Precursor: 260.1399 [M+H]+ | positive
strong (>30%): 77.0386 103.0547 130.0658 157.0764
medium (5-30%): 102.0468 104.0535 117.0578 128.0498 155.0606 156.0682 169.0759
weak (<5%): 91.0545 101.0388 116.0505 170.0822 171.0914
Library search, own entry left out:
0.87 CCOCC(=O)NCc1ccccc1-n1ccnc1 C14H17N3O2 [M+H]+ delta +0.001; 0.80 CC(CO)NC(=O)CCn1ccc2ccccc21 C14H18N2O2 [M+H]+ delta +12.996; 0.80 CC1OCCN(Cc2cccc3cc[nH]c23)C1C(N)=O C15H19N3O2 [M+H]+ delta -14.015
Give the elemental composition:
C14H17N3O2
Identify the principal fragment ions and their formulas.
157.0764 C10H9N2+; 130.0658 C9H8N+; 77.0386 C6H5+
Any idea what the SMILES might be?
COCC(=O)NCc1ccccc1-n1ccnc1C
Which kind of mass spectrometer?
Bruker timsTOF Pro 2
CE:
60 eV
CCS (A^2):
157.2
